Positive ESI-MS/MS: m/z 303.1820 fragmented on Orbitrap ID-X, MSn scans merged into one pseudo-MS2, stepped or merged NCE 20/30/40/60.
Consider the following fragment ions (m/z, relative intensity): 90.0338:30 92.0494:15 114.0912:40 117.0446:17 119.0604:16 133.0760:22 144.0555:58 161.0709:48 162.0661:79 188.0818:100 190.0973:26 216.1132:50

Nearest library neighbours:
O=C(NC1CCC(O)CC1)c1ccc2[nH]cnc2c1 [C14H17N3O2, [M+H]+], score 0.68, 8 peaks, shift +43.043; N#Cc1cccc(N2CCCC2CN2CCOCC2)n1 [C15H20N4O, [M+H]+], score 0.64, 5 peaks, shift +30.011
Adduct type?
[M+H]+
Theoretical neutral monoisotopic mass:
302.1743
Formula:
C16H22N4O2
Translate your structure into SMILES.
CCn1c(=O)c(NCCNC(=O)C(C)C)nc2ccccc21
